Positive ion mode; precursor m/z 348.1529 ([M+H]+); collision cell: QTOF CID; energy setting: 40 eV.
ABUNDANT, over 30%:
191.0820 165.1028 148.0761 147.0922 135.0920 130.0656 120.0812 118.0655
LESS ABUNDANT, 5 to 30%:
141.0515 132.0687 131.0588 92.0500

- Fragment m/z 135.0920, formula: C8H11N2+
- What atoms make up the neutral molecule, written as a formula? C18H19F2N3O2
- Molecular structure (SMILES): O=C(NCCc1cc(F)ccc1F)NC1CCOC1c1cccnc1
